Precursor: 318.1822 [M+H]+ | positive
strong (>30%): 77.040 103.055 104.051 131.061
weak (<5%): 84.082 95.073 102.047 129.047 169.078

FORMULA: C17H23N3O3
FRAGMENTS: 131.061 C8H7N2+, 77.040 C6H5+
GROUPS: amide, methoxy, benzene ring, morpholine, pyrazole
SMILES: COCC1CN(C(=O)Cn2ncc3ccccc32)CC(C)(C)O1
INSTRUMENT: Bruker timsTOF Pro 2
COLLISION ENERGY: 60 eV
CCS: 178.3
